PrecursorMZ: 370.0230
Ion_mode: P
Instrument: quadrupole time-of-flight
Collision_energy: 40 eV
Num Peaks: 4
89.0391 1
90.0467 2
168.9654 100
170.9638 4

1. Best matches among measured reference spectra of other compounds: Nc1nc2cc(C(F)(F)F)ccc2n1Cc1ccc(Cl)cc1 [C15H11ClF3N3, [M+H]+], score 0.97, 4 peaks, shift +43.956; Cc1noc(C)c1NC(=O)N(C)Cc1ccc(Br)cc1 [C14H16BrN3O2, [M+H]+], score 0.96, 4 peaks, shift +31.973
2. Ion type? [M+H]+
3. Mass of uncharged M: 369.0147
4. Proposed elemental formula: C14H16BrN3O2S
5. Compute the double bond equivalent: 8
6. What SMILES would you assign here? O=c1[nH]nc(SCc2ccc(Br)cc2)n1CC1CCCO1
7. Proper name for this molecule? 3-{[(4-bromophenyl)methyl]sulfanyl}-4-[(oxolan-2-yl)methyl]-4,5-dihydro-1H-1,2,4-triazol-5-one
